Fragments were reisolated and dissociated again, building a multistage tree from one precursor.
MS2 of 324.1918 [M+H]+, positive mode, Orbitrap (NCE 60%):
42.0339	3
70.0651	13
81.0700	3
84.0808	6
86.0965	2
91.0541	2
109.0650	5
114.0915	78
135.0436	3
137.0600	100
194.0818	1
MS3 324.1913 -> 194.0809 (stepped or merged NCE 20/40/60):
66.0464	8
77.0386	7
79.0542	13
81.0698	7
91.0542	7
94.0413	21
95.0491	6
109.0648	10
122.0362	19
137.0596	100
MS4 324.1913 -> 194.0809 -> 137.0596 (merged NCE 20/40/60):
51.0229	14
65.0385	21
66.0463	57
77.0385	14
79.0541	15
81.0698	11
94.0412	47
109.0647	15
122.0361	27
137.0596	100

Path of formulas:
C16H26N3O4+ -(C6H14N2O)-> C10H12NO3+ -(C2H3NO)-> C8H9O2+
FORMULA	C16H25N3O4
SMILES	COc1cccc(CNCCN2CCOCC2)c1OCC(N)=O
